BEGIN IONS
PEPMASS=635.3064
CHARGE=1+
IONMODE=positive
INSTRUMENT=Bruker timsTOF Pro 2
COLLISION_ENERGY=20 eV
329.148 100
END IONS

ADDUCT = [2M+Na]+
NEUTRAL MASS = 306.1580
FORMULA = C16H22N2O4
